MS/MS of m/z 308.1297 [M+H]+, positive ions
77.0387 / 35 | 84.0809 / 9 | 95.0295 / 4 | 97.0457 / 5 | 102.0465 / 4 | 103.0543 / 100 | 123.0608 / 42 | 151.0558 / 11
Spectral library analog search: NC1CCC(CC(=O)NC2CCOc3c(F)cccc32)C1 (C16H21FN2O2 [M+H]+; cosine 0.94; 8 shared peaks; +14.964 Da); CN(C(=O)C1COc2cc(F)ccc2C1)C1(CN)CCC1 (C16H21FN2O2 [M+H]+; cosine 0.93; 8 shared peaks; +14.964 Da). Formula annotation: C16H18FNO4. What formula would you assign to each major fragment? 151.0558 C9H8FO+; 123.0608 C8H8F+; 103.0543 C8H7+; 102.0465 C8H6+; 97.0457 C6H6F+; 95.0295 C6H4F+; 84.0809 C5H10N+; 77.0387 C6H5+. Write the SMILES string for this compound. O=C(NC(CC1CC1)C(=O)O)C1COc2cc(F)ccc2C1. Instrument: Bruker timsTOF Pro 2. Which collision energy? 60 eV. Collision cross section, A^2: 167.8.
